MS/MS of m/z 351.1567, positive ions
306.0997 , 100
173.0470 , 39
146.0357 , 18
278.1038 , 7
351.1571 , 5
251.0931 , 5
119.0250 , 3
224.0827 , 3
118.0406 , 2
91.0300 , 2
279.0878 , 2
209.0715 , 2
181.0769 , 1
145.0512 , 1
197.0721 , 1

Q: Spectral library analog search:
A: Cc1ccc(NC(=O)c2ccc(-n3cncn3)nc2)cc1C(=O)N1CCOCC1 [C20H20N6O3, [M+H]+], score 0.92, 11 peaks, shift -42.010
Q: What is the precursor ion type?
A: [M+H]+
Q: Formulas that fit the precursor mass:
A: C18H18N6O2 (+0.9 ppm), C17H22F4O3 (-3.1 ppm), C10H25ClF2N6OS (+7.7 ppm); 71 CHNOPSFCl formulas within 10 ppm
Q: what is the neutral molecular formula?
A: C18H18N6O2
Q: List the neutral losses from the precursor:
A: C2H7N (dimethylamine or ethylamine) to 306.0997
Q: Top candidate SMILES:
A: CCNC(=O)c1ccc(C)c(NC(=O)c2ccc(-n3cncn3)nc2)c1
Q: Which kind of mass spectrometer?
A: Bruker timsTOF Pro 2
Q: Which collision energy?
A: 20/40/60 eV combined
Q: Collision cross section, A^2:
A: 193.2
